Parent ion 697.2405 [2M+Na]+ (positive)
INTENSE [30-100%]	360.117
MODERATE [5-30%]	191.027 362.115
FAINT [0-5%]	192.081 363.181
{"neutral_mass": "337.1260", "formula": "C16H20FN3O2S", "groups": "urea, benzene ring, thiazole, aryl fluoride", "smiles": "CCOc1ccc(CNC(=O)NCc2ncc(CC)s2)cc1F", "name": "1-[(4-ethoxy-3-fluorophenyl)methyl]-3-[(5-ethyl-1,3-thiazol-2-yl)methyl]urea", "instrument": "Bruker timsTOF Pro 2", "collision_energy": "40 eV", "ccs": "249.5"}
